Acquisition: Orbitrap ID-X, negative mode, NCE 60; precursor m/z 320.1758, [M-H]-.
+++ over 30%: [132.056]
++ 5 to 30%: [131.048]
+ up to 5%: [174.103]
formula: C20H23N3O
rdbe: 11
smiles: C=CCc1cccc(CNc2nc3ccccc3n2CCC)c1O
